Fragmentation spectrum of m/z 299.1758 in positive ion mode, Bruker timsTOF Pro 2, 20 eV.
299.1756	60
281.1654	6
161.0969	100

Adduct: [M+H-H2O]+
Candidate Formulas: C18H24N2O3 (+1.3 ppm), C15H28ClF3O (+3.2 ppm), C13H25ClN6O (+4.0 ppm), C17H29ClO3 (-4.5 ppm); 24 CHNOPSFCl formulas within 10 ppm
Formula: C18H24N2O3
Fragments: 281.1654 C18H21N2O+, 161.0969 C11H13O+
Neutral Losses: H2O (water) to 281.1654
Smiles: C#CCC(CO)NC(=O)CNC(=O)c1ccc(C(C)(C)C)cc1
